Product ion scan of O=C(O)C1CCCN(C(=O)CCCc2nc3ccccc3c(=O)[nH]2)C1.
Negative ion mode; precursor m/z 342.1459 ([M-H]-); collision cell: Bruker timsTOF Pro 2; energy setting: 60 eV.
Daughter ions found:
m/z 128.0720; 10 / 141.0455; 5 / 159.0564; 100 / 171.0563; 41 / 185.0720; 2.
CCS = 179.1
